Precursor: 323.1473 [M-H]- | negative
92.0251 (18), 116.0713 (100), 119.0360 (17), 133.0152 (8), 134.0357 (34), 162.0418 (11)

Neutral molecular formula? C13H20N6O4
Interpreted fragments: 162.0418 C6H4N5O-, 134.0357 C6H4N3O-, 133.0152 C5HN4O-, 119.0360 C5H3N4-, 116.0713 C5H10NO2-
Which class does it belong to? Organic acids and derivatives > Carboxylic acids and derivatives > Amino acids, peptides, and analogues
What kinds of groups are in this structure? ester, primary amine, imidazole, pyrimidine
Structure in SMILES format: CC(C)C(N)C(=O)OCCOCn1cnc2c(=O)nc(N)[nH]c21
Identify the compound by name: Valacyclovir
Instrument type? Orbitrap ID-X
Collision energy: NCE 60
